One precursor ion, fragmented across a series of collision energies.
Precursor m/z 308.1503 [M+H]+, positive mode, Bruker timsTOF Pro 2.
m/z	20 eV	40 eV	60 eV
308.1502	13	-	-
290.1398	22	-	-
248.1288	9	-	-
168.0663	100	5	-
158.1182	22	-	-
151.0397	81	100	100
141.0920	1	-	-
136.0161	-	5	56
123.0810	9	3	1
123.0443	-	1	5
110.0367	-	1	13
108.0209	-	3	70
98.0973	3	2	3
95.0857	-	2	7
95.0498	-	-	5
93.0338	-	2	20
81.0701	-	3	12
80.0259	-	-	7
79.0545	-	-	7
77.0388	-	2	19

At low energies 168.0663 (C8H10NO3+) dominates the spectrum; 151.0397 (C8H7O3+) does so at high energies.
Label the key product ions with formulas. 290.1398 C16H20NO4+, 168.0663 C8H10NO3+, 158.1182 C8H16NO2+, 151.0397 C8H7O3+, 110.0367 C6H6O2+, 108.0209 C6H4O2+, 93.0338 C6H5O+, 81.0701 C6H9+
Neutral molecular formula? C16H21NO5
Enter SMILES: OC(=O)CC1(NC(=O)c2cccc(OC)c2O)CCCCC1
